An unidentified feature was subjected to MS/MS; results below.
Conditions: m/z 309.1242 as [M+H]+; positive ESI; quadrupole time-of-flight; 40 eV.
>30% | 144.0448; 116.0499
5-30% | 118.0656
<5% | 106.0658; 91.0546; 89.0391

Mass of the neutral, [M+H]+ basis: 309.1242 - 1.0073 = 308.1169 Da
10 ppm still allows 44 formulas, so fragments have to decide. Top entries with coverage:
C11H16N8OS +0.5 ppm, 100%
C15H17FN2O4 -1.0 ppm, 100%
C18H16N2O3 +2.7 ppm, 100%
C13H17ClN6O +5.5 ppm, 100%
Result: C18H16N2O3 (+2.7 ppm, RDBE 12). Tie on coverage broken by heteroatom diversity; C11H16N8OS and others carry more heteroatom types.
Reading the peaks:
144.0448 C9H6NO+, loss of C9H11NO2
118.0656 C8H8N+, loss of C10H9NO3
116.0499 C8H6N+, loss of C10H11NO3
89.0391 C7H5+, loss of C11H12N2O3
Formula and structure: C18H16N2O3; O=C(O)CCc1ccc(NC(=O)c2cccc3cc[nH]c23)cc1
